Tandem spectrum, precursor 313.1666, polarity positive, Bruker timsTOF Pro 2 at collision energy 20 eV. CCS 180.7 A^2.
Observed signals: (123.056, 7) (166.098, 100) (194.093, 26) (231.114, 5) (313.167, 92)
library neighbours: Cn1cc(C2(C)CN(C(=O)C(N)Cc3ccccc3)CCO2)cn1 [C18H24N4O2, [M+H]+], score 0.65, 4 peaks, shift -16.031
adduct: [M+H]+
candidate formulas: C17H20N4O2 (+2.2 ppm), C15H25N2O3P (-3.1 ppm), C16H25ClN2O2 (-3.6 ppm), C14H24ClF3N2 (+4.2 ppm), C11H25ClN4O4 (+9.3 ppm); 31 CHNOPSFCl formulas within 10 ppm
formula: C17H20N4O2
fragments: 231.114 C13H15N2O2+, 194.093 C9H12N3O2+, 166.098 C8H12N3O+, 123.056 C6H7N2O+
smiles: Cc1nccn1CC(=O)NC(C)C(=O)N1CCc2ccccc21
